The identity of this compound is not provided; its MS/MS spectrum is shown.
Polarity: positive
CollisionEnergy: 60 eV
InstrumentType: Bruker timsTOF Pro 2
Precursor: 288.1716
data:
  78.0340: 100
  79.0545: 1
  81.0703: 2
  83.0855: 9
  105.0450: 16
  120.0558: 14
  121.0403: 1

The [M+H]+ assignment implies a neutral mass of 288.1716 - 1.0073 = 287.1643 Da.
Mass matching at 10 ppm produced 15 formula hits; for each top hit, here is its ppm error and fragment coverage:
C9H21N9S +0.9 ppm, 100%
C14H26NO3P -2.5 ppm, 100%
C16H21N3O2 +3.3 ppm, 100%
C11H19F2N7 -9.3 ppm, 100%
On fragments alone C16H21N3O2 and C9H21N9S are a draw. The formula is C16H21N3O2 (+3.3 ppm, RDBE 8).
How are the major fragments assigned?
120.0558 C6H6N3+, loss of C10H16O2
105.0450 C6H5N2+, loss of C10H17NO2
83.0855 C6H11+, loss of C10H11N3O2
78.0340 C5H4N+, loss of C11H18N2O2
Parts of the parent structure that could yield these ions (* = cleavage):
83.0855 *C1CCCCC1
78.0340 *c1ccccn1
Structure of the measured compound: 2-{5-[1-(cyclohexyloxy)propyl]-1,2,4-oxadiazol-3-yl}pyridine, C16H21N3O2, CCC(OC1CCCCC1)c1nc(-c2ccccn2)no1.
